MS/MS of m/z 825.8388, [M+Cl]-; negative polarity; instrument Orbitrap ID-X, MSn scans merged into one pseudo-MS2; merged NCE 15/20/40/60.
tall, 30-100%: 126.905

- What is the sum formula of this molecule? C18H24I3N3O8
- Propose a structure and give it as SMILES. COCC(=O)Nc1c(I)c(C(=O)NCC(O)CO)c(I)c(C(=O)N(C)CC(O)CO)c1I
- Structure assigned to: iopromide
